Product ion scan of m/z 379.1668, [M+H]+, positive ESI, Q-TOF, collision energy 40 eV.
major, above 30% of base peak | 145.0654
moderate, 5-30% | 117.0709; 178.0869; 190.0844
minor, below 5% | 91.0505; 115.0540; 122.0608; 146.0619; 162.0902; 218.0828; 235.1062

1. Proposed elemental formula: C22H22N2O4
2. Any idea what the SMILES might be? C1(=O)CCCN1c1cccc(OCC(=O)NC(C)c2cc3ccccc3o2)c1
